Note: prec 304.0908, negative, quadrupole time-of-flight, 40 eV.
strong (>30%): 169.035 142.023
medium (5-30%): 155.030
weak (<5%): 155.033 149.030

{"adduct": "[M-H]-", "formula": "C15H13F2N3O2", "smiles": "O=C(NCc1cccnc1)NC1COc2cc(F)cc(F)c21"}
